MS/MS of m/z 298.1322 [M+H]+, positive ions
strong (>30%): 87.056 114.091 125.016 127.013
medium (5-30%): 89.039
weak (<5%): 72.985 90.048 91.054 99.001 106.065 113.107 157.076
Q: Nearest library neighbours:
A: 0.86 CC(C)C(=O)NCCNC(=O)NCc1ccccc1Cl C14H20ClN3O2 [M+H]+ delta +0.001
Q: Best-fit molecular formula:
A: C14H20ClN3O2
Q: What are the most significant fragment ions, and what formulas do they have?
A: 125.016 C7H6Cl+, 114.091 C6H12NO+, 106.065 C7H8N+, 89.039 C7H5+, 87.056 C3H7N2O+
Q: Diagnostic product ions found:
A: 125.016 = chlorobenzyl; 91.054 = benzyl/tropylium
Q: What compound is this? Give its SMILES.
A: CC(C)C(=O)NCCNC(=O)NCc1ccc(Cl)cc1
Q: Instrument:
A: Bruker timsTOF Pro 2
Q: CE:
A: 60 eV
Q: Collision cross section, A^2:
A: 174.4
